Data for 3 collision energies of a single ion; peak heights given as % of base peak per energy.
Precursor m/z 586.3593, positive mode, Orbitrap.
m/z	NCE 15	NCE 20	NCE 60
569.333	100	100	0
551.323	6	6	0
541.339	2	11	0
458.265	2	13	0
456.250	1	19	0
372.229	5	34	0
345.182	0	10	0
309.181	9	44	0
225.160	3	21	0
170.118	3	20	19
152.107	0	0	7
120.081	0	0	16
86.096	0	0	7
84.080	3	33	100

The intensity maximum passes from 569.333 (C31H45N4O6+) at low energy to 84.080 (C5H10N+) at high energy.
1. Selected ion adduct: [M+NH4]+
2. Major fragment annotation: 569.333 C31H45N4O6+; 541.339 C30H45N4O5+; 458.265 C25H36N3O5+; 456.250 C25H34N3O5+; 120.081 C8H10N+; 84.080 C5H10N+
3. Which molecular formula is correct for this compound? C31H44N4O6
4. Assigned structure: CC(C)CC1NC(=O)C(Cc2ccccc2)NC(=O)C(CCCCCC(=O)C2CO2)NC(=O)C2CCCCN2C1=O
